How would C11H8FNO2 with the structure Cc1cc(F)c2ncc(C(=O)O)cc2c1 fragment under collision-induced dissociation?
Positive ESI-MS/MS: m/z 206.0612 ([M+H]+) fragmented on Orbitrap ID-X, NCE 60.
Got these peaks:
|m/e|Relative intensity|ion|
|---:|---:|---:|
|103.054|11||
|113.039|11||
|115.054|86||
|116.049|12||
|130.065|23|C9H8N+|
|133.045|22||
|134.040|15||
|134.060|13||
|140.049|60|C10H6N+|
|141.057|83|C10H7N+|
|142.065|62|C10H8N+|
|158.060|22|C10H8NO+|
|160.056|60|C10H7FN+|
|162.071|25|C10H9FN+|
|178.066|100|C10H9FNO+|
|206.061|11|C11H9FNO2+|
